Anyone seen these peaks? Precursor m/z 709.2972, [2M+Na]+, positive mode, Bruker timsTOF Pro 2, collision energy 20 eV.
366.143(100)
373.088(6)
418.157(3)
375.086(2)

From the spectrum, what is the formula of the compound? C18H21N3O4
Which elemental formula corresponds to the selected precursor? C36H42N6NaO8+
